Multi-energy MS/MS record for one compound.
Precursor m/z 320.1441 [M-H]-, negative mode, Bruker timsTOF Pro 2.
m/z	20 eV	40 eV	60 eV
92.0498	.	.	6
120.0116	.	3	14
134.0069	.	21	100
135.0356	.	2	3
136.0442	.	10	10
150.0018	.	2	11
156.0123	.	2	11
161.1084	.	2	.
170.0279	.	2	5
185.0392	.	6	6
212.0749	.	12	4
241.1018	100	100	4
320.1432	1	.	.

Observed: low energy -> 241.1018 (C11H17N2O2S-) base peak; high energy -> 134.0069 (C7H4NS-) base peak.
Assign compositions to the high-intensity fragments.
241.1018 C11H17N2O2S-, 212.0749 C10H14NO2S-, 156.0123 C6H6NO2S-, 150.0018 C7H4NOS-, 134.0069 C7H4NS-, 120.0116 C3H6NO2S-
Give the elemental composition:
C16H23N3O2S
Structure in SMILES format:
CC(C)(C)NS(=O)(=O)c1ccccc1CNCc1ccc[nH]1
